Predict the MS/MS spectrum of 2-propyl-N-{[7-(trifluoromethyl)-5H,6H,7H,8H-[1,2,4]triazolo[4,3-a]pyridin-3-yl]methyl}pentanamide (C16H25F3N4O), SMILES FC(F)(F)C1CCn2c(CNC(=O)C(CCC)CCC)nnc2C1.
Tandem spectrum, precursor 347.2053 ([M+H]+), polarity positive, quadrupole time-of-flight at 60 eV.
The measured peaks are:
LARGE: 192.0745, 204.0749 | MEDIUM: 103.0360, 130.0468, 132.0561, 150.0529, 152.0621, 172.0684
Collision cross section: 183.5
